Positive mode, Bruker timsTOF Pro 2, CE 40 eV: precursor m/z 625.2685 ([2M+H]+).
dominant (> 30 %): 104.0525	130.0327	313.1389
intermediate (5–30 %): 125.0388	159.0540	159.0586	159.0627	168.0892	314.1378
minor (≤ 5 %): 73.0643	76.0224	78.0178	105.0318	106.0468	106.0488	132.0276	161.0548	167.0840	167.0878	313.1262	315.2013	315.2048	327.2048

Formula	C15H21FN2O2S
Name	N-{[3-fluoro-4-(propan-2-yloxy)phenyl]methyl}thiomorpholine-4-carboxamide
Smiles	CC(C)Oc1ccc(CNC(=O)N2CCSCC2)cc1F
